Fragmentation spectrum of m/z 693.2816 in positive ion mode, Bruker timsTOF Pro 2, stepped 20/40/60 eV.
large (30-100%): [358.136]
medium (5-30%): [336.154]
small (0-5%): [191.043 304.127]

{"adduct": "[2M+Na]+", "neutral_mass": "335.1457", "formula": "C14H20F3N3O3", "precursor_ion": "C28H40F6N6NaO6+", "smiles": "COCC1CC(OC)CN1C(=O)c1cn(CC(F)(F)F)nc1C"}
